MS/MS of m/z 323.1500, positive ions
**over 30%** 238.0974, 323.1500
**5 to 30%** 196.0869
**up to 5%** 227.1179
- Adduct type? [M+H]+
- Possible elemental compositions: C18H18N4O2 (-0.8 ppm), C9H20FN8O2P (-1.1 ppm), C12H23ClF4N2O (-2.4 ppm), C11H15FN10O (+4.0 ppm); 20 CHNOPSFCl formulas within 5 ppm
- Neutral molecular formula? C18H18N4O2
- Which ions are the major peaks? 238.0974 C14H12N3O+; 196.0869 C12H10N3+
- Give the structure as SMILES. N#Cc1cc2ccccc2nc1N1CCOC(C(=O)NC2CC2)C1
- Instrument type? Orbitrap ID-X
- Collision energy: NCE 20
